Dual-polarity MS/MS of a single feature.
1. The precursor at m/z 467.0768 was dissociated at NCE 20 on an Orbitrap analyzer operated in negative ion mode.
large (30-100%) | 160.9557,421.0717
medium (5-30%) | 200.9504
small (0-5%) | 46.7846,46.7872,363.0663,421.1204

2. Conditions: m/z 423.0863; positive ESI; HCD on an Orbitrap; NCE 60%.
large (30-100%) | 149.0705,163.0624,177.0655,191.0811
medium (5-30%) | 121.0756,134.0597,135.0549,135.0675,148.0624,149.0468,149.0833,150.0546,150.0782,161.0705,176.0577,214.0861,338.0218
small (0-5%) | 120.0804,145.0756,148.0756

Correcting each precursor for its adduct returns 422.0786 from 467.0768 as [M+HCOO]-, 422.0790 from 423.0863 as [M+H]+.
FORMULA	C20H20Cl2N2O4
FRAGMENTS	from the [M+H]+ precursor, 214.0861 C13H12NO2+; 191.0811 C10H11N2O2+; 177.0655 C9H9N2O2+; 176.0577 C9H8N2O2+; 149.0705 C8H9N2O+
SMILES	CN1C(=O)C(C)(C)COc2cc(NC(=O)COc3ccc(Cl)cc3Cl)ccc21
